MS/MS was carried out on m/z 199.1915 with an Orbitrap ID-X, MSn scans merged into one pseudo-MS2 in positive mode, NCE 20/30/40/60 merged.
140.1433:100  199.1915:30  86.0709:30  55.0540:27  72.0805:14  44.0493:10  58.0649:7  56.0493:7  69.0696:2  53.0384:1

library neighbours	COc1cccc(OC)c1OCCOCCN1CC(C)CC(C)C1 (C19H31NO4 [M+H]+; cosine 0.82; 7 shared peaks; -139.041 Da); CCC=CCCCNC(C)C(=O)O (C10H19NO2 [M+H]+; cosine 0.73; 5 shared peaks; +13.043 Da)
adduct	[M+H]+
formula	C10H22N4
groups	tertiary amine, guanidine, long alkyl chain
smiles	NC(N)=NCCN1CCCCCCC1
name	guanethidine sulfate
